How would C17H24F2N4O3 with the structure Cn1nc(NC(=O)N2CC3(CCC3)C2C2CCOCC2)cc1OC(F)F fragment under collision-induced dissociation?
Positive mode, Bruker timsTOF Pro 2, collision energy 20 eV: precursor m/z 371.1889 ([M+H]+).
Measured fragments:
190.0427 ... 100
219.0696 ... 91
164.0634 ... 81
207.0695 ... 73
182.1547 ... 31
371.1904 ... 18
121.1019 ... 12
147.1176 ... 7
